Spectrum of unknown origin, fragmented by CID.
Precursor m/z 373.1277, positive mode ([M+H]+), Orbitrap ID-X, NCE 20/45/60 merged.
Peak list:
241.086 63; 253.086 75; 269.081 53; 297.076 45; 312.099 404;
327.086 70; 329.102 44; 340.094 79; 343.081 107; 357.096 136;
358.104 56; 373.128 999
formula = C20H20O7
class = Flavonoids
smiles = COc1cc(OC)c2c(=O)c(OC)c(-c3ccc(OC)c(OC)c3)oc2c1
name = Quercetin pentamethyl ether
